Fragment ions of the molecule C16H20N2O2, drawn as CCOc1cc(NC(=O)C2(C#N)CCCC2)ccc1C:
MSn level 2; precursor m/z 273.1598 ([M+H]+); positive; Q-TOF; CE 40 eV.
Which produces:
MID-SIZE PEAKS, 5–30 %: 149.071,107.050 [C7H7O+],79.055 [C6H7+],94.065 [C6H8N+],190.124 [C12H16NO+],124.076 [C7H10NO+],77.039 [C6H5+],162.056 [C9H8NO2+],231.113 [C13H15N2O2+],217.134 [C13H17N2O+],81.058 [C5H7N+]
BIG PEAKS, > 30 %: 203.082 [C11H11N2O2+],96.081 [C6H10N+],200.107 [C13H14NO+],122.060 [C7H8NO+]
